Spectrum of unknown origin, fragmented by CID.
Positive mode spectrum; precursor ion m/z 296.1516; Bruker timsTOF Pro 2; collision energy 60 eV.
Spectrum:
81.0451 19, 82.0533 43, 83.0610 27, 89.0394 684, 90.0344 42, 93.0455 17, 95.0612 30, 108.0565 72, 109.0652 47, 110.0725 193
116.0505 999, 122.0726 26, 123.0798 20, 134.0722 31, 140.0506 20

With [M+H]+ as the ion type, we get M = 296.1516 - 1.0073 = 295.1443.
Even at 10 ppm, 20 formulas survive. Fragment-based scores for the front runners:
C13H18FN5O2 -0.4 ppm, 100%
C14H22N3O2P -2.2 ppm, 99%
C15H22ClN3O -2.8 ppm, 99%
C16H17N5O +3.4 ppm, 100%
C10H19F2N5O3 -4.3 ppm, 99%
Result: C16H17N5O (+3.4 ppm, RDBE 11). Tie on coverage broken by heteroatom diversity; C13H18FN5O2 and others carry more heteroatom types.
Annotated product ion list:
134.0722 C7H8N3+, loss of C9H10N2O
116.0505 C8H6N+, loss of C8H12N4O
110.0725 C5H8N3+, loss of C11H10N2O
108.0565 C5H6N3+, loss of C11H12N2O
95.0612 C5H7N2+, loss of C11H11N3O
89.0394 C7H5+, loss of C9H13N5O
82.0533 C4H6N2+, loss of C12H12N3O
The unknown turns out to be 4-({[1-(1-methyl-1H-pyrazol-4-yl)-2-oxopyrrolidin-3-yl]amino}methyl)benzonitrile; its formula is C16H17N5O and its SMILES is n1cc(N2CCC(NCc3ccc(C#N)cc3)C2=O)cn1C.
Stereochemical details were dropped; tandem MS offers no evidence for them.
